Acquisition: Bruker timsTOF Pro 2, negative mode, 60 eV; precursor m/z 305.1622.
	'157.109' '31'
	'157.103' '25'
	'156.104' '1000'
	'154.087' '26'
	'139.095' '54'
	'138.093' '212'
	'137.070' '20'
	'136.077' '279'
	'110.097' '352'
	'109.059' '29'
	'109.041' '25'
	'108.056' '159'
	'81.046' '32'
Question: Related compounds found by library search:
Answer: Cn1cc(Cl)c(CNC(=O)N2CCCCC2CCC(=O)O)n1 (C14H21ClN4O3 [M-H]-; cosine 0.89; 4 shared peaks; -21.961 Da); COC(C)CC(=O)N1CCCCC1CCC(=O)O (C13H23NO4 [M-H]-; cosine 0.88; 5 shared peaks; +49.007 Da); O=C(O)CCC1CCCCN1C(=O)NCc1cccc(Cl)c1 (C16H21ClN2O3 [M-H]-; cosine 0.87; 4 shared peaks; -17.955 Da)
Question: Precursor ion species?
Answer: [M-H]-
Question: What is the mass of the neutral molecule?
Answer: 306.1692
Question: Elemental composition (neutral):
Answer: C15H22N4O3
Question: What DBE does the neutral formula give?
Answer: 7
Question: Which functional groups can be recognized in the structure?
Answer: carboxylic acid, amide, piperidine
Question: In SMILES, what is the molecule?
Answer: O=C(O)CCC1CCCCN1C(=O)Cn1cc(C2CC2)nn1
